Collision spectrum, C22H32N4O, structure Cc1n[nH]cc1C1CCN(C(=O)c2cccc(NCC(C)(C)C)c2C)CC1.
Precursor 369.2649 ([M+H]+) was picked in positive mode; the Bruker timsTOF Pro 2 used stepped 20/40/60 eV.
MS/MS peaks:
95.0610 (16, C5H7N2+), 106.0658 (11, C7H8N+), 134.0607 (16, C8H8NO+), 164.0825 (15, C8H10N3O+), 204.1390 (38, C13H18NO+), 299.1873 (11, C17H23N4O+), 369.2655 (100, C22H33N4O+)
